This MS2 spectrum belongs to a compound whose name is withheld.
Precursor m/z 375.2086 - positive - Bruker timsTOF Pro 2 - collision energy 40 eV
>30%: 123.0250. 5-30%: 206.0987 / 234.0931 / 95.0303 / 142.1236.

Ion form [M+H]+; neutral M computed as 375.2086 - 1.0073 = 374.2013.
A 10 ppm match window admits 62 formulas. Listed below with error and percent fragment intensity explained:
C14H27FN8OS +0.2 ppm, 100%
C18H28F2N2O4 -1.0 ppm, 100%
C21H27FN2O3 +2.0 ppm, 100%
C21H30N2O2S -3.9 ppm, 96%
Spectrum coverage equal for C21H27FN2O3 and C18H28F2N2O4. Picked C21H27FN2O3, +2.0 ppm, RDBE 9.
Here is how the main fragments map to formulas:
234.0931 C13H13FNO2+, loss of C8H15NO
206.0987 C12H13FNO+, loss of C9H15NO2
142.1236 C8H16NO+, loss of C13H12FNO2
123.0250 C7H4FO+, loss of C14H24N2O2
95.0303 C6H4F+, loss of C15H24N2O3
Observed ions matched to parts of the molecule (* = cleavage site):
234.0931 *C(=O)C1CCCN(C(=O)c2ccc(F)cc2)C1
206.0987 *C1CCCN(C(=O)c2ccc(F)cc2)C1
142.1236 *N1CCOC2CCCCC21
123.0250 *C(=O)c1ccc(F)cc1
Result: 4-[1-(4-fluorobenzoyl)piperidine-3-carbonyl]-octahydro-2H-1,4-benzoxazine | C21H27FN2O3 | O=C(c1ccc(F)cc1)N1CCCC(C(=O)N2CCOC3CCCCC32)C1
